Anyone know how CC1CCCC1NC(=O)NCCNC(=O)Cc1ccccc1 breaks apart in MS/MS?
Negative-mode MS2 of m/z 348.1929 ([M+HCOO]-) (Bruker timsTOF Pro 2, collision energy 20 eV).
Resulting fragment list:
91.0541  7 [C7H7-]
177.1032  89 [C10H13N2O-]
203.0829  5 [C11H11N2O2-]
210.1258  2 [C10H16N3O2-]
302.1867  100 [C17H24N3O2-]
348.1927  6
